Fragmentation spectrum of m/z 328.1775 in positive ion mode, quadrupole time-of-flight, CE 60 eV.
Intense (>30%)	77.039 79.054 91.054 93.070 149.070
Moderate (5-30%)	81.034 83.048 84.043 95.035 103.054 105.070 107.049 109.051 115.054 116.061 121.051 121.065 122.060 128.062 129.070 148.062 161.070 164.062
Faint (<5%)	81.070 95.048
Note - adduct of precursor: [M+H]+. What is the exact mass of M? 327.1695. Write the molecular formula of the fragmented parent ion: C17H22N5O2+. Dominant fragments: 93.070 C7H9+, 91.054 C7H7+, 77.039 C6H5+. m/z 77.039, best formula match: C6H5+. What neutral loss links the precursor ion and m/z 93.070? C10H13N5O2. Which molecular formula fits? C17H21N5O2. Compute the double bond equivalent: 10. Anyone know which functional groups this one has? methoxy, aniline nitrogen, piperidine, furan, pyrimidine. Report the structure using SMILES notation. COCc1cc(N2CCC(C)CC2c2ccco2)n2ncnc2n1.
